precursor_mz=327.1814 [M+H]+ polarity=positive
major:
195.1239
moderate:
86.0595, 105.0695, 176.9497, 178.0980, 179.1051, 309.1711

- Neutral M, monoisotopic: 326.1743
- Possible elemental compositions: C18H22N4O2 (-0.5 ppm), C13H23ClN8 (+2.2 ppm), C15H31FO2S2 (-2.5 ppm), C13H25F3N4S (-3.3 ppm), C13H22F4N4O (+3.5 ppm); 17 CHNOPSFCl formulas within 5 ppm
- What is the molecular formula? C18H22N4O2
- RDBE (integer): 10
- Which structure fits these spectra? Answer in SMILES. O=C(CCc1ccccc1)NCc1nccc(N2CCOCC2)n1
- Instrument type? Orbitrap ID-X
- Collision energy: NCE 45
